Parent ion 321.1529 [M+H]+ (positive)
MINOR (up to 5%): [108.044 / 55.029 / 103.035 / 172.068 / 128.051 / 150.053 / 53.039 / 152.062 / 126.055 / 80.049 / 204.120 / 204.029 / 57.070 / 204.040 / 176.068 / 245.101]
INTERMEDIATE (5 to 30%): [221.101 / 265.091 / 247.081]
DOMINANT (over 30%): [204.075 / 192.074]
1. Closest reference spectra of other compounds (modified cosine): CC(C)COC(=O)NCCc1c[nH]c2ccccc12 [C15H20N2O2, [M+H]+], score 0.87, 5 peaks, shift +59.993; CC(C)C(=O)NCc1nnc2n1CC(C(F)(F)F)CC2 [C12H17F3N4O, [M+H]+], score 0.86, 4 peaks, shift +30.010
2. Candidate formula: C13H19F3N4O2
3. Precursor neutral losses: C4H8 (butene) to 265.091; C5H8O2 (a Boc group, as isobutene + CO2) to 221.101
4. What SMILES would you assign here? CC(C)(C)OC(=O)NCc1nnc2n1CC(C(F)(F)F)CC2
5. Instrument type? Orbitrap ID-X
6. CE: NCE 60
